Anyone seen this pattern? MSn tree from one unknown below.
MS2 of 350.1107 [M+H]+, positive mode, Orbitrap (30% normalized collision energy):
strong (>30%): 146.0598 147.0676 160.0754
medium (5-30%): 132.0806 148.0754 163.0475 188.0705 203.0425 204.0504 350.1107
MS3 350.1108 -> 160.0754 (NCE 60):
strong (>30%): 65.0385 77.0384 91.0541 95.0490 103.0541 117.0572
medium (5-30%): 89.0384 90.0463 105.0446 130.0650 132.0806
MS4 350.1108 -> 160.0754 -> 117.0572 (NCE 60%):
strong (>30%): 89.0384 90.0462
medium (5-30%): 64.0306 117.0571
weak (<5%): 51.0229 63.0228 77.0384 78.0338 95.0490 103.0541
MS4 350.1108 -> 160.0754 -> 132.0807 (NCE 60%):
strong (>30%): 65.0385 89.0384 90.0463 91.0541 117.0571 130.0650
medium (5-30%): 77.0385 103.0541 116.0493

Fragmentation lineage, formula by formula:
C17H15F3N3O2+ -(C7H5F3N2O)-> C10H10NO+ -(C2H3O)-> C8H7N+
C17H15F3N3O2+ -(C7H5F3N2O)-> C10H10NO+ -(CO)-> C9H10N+
{"formula": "C17H14F3N3O2", "smiles": "Cn1ccc2c(OCC(=O)Nc3ccc(C(F)(F)F)nc3)cccc21", "name": "EiM08-38345"}
